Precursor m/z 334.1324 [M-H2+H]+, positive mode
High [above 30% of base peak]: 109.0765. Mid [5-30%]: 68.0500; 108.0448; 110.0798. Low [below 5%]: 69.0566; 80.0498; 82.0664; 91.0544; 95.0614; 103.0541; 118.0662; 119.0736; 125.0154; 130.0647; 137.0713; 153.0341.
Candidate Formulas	C15H21N5O2S (-2.5 ppm), C18H17N5O2 (+7.6 ppm), C10H21N7O4S (+9.5 ppm); 49 CHNOPSFCl formulas within 10 ppm
Formula	C15H21N5O2S
Fragments	137.0713 C7H9N2O+; 109.0765 C6H9N2+; 108.0448 C6H6NO+; 68.0500 C4H6N+
Smiles	Cc1c[nH]cc1C(=O)N(C)CC(=O)Nc1nnc(CC(C)C)s1
Name	2-[N-methyl-1-(4-methyl-1H-pyrrol-3-yl)formamido]-N-[5-(2-methylpropyl)-1,3,4-thiadiazol-2-yl]acetamide
Instrument	Bruker timsTOF Pro 2
Collision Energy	60 eV
Ccs	183.9
